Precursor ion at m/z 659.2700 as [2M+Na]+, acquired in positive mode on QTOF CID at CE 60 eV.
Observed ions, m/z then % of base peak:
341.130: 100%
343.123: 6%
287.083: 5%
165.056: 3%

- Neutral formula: C17H22N2O2S
- Unsaturation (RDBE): 8
